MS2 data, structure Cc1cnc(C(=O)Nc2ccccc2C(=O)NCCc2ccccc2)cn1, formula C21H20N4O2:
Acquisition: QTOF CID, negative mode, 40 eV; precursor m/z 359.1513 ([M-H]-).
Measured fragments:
93.047	172
117.046	33
118.029	25
145.041	144
161.036	999
182.073	70
184.088	45
212.083	71
237.078	881
240.112	29
249.078	113
265.097	82
341.140	53
Collision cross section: 186.1
